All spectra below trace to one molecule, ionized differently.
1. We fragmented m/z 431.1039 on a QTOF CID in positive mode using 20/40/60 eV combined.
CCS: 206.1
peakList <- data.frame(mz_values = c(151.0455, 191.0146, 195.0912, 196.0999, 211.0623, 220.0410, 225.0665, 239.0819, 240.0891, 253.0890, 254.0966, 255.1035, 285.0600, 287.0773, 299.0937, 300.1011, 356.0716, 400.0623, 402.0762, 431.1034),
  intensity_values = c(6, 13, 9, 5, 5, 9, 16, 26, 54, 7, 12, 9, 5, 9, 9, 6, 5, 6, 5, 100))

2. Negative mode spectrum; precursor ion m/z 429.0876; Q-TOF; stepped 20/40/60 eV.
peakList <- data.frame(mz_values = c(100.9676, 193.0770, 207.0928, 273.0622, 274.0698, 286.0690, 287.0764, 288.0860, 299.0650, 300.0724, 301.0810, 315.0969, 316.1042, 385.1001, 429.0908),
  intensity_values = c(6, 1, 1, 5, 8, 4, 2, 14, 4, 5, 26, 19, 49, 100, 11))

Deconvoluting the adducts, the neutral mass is 430.0966 from 431.1039 as [M+H]+; 430.0949 from 429.0876 as [M-H]-.
FORMULA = C22H17F3N2O2S
FRAGMENTS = from the [M+H]+ precursor, 400.0623 C21H13F3NO2S+; 300.1011 C20H14NO2+; 254.0966 C19H12N+; 239.0819 C14H11N2O2+; 195.0912 C13H11N2+
SMILES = c1ccc2nc3c(c(C(=O)O)c2c1)CN(C)CC3=Cc1ccc(SC(F)(F)F)cc1
